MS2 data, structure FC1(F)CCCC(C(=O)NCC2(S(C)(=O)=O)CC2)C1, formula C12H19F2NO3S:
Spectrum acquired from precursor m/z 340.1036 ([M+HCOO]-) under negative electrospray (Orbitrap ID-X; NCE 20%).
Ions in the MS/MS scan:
strong (>30%): 44.9977 294.0973
medium (5-30%): 274.0913
